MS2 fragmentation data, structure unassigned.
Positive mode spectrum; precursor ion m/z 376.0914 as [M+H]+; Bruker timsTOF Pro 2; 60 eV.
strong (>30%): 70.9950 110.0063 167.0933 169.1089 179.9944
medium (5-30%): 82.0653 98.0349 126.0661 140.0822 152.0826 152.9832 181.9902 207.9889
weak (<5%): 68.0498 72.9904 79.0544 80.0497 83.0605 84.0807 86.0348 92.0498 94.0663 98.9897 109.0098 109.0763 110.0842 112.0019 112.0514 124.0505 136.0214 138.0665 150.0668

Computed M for [M+H]+: 376.0914 - 1.0073 = 375.0841
Exam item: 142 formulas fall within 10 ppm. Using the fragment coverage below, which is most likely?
C15H22ClN3O2S2 -0.2 ppm, 84%
C13H18FN5O3S2 +1.6 ppm, 99%
C16H17N5O2S2 +4.7 ppm, 98%
Coverage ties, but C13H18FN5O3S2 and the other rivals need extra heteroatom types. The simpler C16H17N5O2S2 is right (+4.7 ppm; RDBE 11).
Candidate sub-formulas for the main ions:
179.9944 C8H6NS2+, loss of C8H12N4O2
169.1089 C7H13N4O+, loss of C9H5NOS2
167.0933 C7H11N4O+, loss of C9H7NOS2
152.0826 C7H10N3O+, loss of C9H8N2OS2
126.0661 C5H8N3O+, loss of C11H10N2OS2
110.0063 C5H4NS+, loss of C11H14N4O2S
82.0653 C5H8N+, loss of C11H10N4O2S2
Parts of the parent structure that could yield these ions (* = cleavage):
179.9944 *Cc1csc(-c2cccs2)n1
169.1089 *N1CCC(c2nc(=O)[nH][nH]2)CC1
167.0933 *N1CCC(c2nc(=O)[nH][nH]2)CC1
152.0826 *CCC(CC*)c1nc(=O)[nH][nH]1
All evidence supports C16H17N5O2S2 with the connectivity O=C(Cc1csc(-c2cccs2)n1)N1CCC(c2nc(=O)[nH][nH]2)CC1.
